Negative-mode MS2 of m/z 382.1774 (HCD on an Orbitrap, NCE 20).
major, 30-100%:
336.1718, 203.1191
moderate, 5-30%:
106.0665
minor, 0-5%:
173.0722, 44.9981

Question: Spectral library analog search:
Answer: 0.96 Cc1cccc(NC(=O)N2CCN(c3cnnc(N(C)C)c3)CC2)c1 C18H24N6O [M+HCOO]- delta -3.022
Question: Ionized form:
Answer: [M+HCOO]-
Question: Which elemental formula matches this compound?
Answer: C20H23N3O2
Question: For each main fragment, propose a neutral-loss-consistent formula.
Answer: 336.1718 C20H22N3O2-; 203.1191 C12H15N2O-; 106.0665 C7H8N-
Question: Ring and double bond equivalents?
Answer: 11
Question: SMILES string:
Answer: CCC(=O)N1CCCc2ccc(NC(=O)Nc3cccc(C)c3)cc21
